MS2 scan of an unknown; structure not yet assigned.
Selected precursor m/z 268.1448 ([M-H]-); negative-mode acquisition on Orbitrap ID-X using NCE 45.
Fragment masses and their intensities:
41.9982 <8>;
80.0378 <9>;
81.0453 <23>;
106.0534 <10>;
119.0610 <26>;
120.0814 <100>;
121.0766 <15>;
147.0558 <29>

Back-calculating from [M-H]-, 268.1448 + 1.0073 yields a neutral mass of 269.1521 Da.
Even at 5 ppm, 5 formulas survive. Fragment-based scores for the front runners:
C8H23N5O3S -0.3 ppm, 4%
C11H19F4N3 +2.1 ppm, 14%
C16H19N3O -2.7 ppm, 100%
C9H16FN9 +3.0 ppm, 83%
Only C16H19N3O explains m/z 41.9982, assigning it to CNO-; C9H16FN9 does not.
On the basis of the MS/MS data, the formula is C16H19N3O (-2.7 ppm; 9 rings and double bonds).
So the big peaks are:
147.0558 C8H7N2O-, loss of C8H11N
121.0766 C7H9N2-, loss of C9H9NO
120.0814 C8H10N-, loss of C8H8N2O
119.0610 C7H7N2-, loss of C9H11NO
106.0534 C6H6N2-, loss of C10H12NO
81.0453 C4H5N2-, loss of C12H13NO
80.0378 C4H4N2-, loss of C12H14NO
Fragment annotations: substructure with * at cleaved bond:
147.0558 *C(=O)C1CC1c1cncn1C
121.0766 *C1CC1c1cncn1C
120.0814 *Nc1ccc(C)c(C)c1
119.0610 *C1CC1c1cncn1C
What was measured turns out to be Cc1ccc(NC(=O)C2CC2c2cncn2C)cc1C, i.e. C16H19N3O.
